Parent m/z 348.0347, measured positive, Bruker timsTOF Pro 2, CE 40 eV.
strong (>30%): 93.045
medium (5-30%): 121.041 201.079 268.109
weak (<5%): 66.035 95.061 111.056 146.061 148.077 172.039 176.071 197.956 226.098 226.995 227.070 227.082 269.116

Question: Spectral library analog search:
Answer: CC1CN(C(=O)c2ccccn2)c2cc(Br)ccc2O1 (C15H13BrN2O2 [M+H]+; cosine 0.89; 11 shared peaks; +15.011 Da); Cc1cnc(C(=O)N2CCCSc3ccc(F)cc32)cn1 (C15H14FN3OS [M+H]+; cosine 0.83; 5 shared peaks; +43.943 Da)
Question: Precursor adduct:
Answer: [M+H]+
Question: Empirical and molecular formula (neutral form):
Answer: C15H14BrN3O2
Question: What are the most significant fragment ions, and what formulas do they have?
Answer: 268.109 C15H14N3O2+, 121.041 C6H5N2O+, 93.045 C5H5N2+
Question: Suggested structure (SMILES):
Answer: Cc1cnc(C(=O)N2CC(C)Oc3ccc(Br)cc32)cn1
